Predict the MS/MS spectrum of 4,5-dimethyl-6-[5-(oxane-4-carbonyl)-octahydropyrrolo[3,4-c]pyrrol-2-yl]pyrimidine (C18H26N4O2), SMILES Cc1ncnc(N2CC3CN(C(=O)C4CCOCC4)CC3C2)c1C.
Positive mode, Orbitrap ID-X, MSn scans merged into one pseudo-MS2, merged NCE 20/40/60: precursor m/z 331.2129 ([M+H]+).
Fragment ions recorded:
42.034 2 C2H4N+
43.018 4 C2H3O+
44.049 4 C2H6N+
55.054 2 C4H7+
57.070 7 C4H9+
67.054 12 C5H7+
85.064 7 C5H9O+
109.076 16 C6H9N2+
136.087 2 C7H10N3+
176.118 2 C10H14N3+
219.161 35 C12H19N4+
331.213 100 C18H27N4O2+
